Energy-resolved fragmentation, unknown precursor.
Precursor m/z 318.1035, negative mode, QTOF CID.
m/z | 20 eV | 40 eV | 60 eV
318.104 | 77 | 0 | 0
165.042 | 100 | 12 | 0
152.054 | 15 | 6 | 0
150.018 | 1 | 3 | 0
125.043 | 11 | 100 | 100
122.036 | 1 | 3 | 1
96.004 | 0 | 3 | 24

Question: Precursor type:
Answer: [M-H]-
Question: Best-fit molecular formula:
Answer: C14H17N5O2S
Question: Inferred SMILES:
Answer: Cn1cc(C(N)=O)c(NC(=O)c2scnc2C2CCCC2)n1
